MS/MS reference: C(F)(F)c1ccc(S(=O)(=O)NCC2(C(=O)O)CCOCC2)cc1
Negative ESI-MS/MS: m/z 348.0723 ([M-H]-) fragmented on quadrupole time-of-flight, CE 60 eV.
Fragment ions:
strong (>30%): 102.0342 122.0407
medium (5-30%): 206.0088
weak (<5%): 78.9725 123.0246
CCS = 185.4
